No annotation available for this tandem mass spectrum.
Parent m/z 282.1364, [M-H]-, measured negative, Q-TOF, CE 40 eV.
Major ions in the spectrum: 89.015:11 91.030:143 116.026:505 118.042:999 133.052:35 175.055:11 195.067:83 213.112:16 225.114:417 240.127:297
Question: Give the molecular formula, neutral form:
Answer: C15H17N5O
Question: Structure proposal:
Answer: Cc1nnc(CC2CCC(Nc3ccc(C#N)cn3)C2)o1
